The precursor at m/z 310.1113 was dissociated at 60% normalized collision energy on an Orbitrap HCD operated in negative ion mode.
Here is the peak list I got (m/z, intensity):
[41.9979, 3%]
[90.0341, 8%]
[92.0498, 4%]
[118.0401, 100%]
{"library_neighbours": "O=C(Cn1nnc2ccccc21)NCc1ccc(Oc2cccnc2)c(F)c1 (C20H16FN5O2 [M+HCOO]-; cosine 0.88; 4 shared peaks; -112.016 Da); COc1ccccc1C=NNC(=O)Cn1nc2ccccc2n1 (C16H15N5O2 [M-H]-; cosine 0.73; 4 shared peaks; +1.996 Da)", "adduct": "[M-H]-", "neutral_mass": "311.1182", "candidate_formulas": "C16H14FN5O (+1.1 ppm), C15H21NO4S (-1.8 ppm), C16H22FNS2 (+2.6 ppm); 16 CHNOPSFCl formulas within 5 ppm", "formula": "C16H14FN5O", "diagnostic_ions": "41.9979 = cyanate", "smiles": "c1ccc2nn(CC(=O)NN=C(C)c3ccc(F)cc3)nc2c1"}
